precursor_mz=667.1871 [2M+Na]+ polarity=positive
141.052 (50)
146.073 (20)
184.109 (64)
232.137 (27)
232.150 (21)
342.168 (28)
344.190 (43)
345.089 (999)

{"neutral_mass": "322.0987", "formula": "C15H18N2O4S", "instrument": "Bruker timsTOF Pro 2", "collision_energy": "60 eV", "ccs": "255.4"}
